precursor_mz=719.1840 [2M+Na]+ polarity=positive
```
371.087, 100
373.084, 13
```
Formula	C17H20N2O2S2
Instrument	Bruker timsTOF Pro 2
Collision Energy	40 eV
Ccs	263.7
